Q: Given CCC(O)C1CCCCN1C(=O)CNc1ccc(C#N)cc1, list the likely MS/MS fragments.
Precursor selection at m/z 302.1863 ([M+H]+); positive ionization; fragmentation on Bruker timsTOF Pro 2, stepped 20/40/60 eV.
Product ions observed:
peakList <- data.frame(mass_to_charge = c(77.0391, 84.0815, 98.0969, 102.0345, 104.0502, 109.1018, 126.1286, 131.0614, 144.1393, 154.1234, 284.1766, 302.1863),
  intensity = c(3, 5, 5, 9, 11, 3, 58, 100, 43, 5, 35, 10),
  ion = c("C6H5+", "C5H10N+", "C6H12N+", "C7H4N+", "C7H6N+", "C8H13+", "C8H16N+", "C8H7N2+", "C8H18NO+", "C9H16NO+", "C17H22N3O+", "C17H24N3O2+"))
